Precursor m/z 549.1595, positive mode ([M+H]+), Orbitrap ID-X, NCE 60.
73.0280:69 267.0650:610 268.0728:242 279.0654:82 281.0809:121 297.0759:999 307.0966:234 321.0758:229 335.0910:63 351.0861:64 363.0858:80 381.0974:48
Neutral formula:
C26H28O13
Major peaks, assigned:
297.0759 C17H13O5+, 268.0728 C16H12O4+, 267.0650 C16H11O4+
Compound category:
Phenylpropanoids and polyketides / Isoflavonoids
Natural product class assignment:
Shikimates and Phenylpropanoids; Isoflavonoids
Structure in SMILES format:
C1(O)COC(OCC2OC(c3c(O)ccc4c(=O)c(-c5ccc(O)cc5)coc34)C(O)C(O)C2O)C(O)C1O
Record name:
Puerarin 6''-O-xyloside
Known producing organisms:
Pueraria montana
